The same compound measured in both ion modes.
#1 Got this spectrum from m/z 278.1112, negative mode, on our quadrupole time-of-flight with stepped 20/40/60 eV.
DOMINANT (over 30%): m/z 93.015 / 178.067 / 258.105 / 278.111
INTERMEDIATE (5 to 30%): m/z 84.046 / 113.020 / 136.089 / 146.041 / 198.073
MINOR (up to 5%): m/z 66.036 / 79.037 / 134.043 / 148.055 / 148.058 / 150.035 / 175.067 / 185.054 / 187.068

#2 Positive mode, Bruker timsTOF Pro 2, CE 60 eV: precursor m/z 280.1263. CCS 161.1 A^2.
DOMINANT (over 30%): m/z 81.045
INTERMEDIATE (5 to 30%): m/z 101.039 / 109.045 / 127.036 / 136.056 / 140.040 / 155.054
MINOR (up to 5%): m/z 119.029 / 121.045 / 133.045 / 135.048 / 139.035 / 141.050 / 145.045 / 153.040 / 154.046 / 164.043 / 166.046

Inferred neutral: 279.1185 from 278.1112 as [M-H]-, 279.1190 from 280.1263 as [M+H]+
Formula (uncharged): C14H15F2N3O. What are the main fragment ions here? from the [M-H]- precursor, 258.105 C14H13FN3O-; 198.073 C10H10F2NO-; 178.067 C10H9FNO-; 113.020 C6H3F2-; 93.015 C6H2F-. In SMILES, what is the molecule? Fc1ccc(C2CN(Cc3c[nH]cn3)CCO2)c(F)c1. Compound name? 2-(2,4-difluorophenyl)-4-[(1H-imidazol-4-yl)methyl]morpholine.
